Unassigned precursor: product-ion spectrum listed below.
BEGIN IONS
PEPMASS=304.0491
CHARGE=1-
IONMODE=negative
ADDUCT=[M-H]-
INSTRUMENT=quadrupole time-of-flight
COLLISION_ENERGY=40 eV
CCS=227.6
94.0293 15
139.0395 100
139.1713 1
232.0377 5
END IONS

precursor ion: C11H14NO7S-
fragments: 139.0395 C7H7O3-
formula: C11H15NO7S
groups: carboxylic acid, ester, methoxy, sulfonamide, furan
smiles: c1(S(=O)(=O)N(C)C(C)C(=O)O)cc(C(=O)OC)c(C)o1
name: (2S)-2-[N-methyl-4-(methoxycarbonyl)-5-methylfuran-2-sulfonamido]propanoic acid
